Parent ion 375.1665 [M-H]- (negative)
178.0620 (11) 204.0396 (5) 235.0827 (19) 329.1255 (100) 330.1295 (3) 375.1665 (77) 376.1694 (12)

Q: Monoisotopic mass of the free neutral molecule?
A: 376.1747
Q: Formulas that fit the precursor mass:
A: C9H23F3N10OS (+2.3 ppm), C18H24N4O5 (-2.4 ppm), C17H27F2N2O3P (+2.8 ppm); 83 CHNOPSFCl formulas within 10 ppm
Q: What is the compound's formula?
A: C18H24N4O5
Q: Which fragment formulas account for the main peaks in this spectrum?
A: 329.1255 C16H17N4O4-; 235.0827 C10H11N4O3-; 204.0396 C9H6N3O3-; 178.0620 C8H8N3O2-
Q: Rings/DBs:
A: 9
Q: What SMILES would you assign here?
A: CCOC(=O)C1CCCN(CC(=O)Nc2cc(C(N)=O)cc(C(N)=O)c2)C1
Q: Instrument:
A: Bruker timsTOF Pro 2
Q: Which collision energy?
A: 20 eV
Q: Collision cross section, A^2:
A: 199.1
